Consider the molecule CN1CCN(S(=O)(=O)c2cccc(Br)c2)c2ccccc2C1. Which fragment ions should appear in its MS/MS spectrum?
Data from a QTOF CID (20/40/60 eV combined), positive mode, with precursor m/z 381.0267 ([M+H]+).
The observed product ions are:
381.0271:999[C16H18BrN2O2S+] 118.0653:729[C8H8N+] 117.0578:342[C8H7N+] 130.0659:259[C9H8N+] 147.0925:195[C9H11N2+] 162.1152:175[C10H14N2+] 161.1079:127[C10H13N2+] 120.0813:113[C8H10N+] 132.0821:83[C9H10N+] 91.0546:69[C7H7+] 133.0765:52[C8H9N2+] 134.0847:41[C8H10N2+] 146.0958:36[C10H12N+] 106.0659:27[C7H8N+]
